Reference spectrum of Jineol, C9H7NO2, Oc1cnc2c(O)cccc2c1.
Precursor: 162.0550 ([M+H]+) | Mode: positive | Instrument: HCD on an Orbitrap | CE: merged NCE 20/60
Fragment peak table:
**dominant (> 30 %)** 162.055 [C9H8NO2+]
**intermediate (5–30 %)** 79.054,89.038,106.065,107.049,116.049 [C8H6N+],134.060 [C8H8NO+],144.044 [C9H6NO+]
**minor (≤ 5 %)** 95.049,133.052 [C8H7NO+]
